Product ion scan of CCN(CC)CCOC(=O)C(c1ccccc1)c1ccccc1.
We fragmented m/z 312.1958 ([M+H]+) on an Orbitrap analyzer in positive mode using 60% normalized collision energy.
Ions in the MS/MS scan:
**Abundant, 30-100%** 167.0853 [C13H11+]
**Less abundant, 5-30%** 165.0698 [C13H9+] 152.0619 100.1119 [C6H14N+] 72.0806 [C4H10N+] 166.0776 [C13H10+] 44.0495 [C2H6N+]
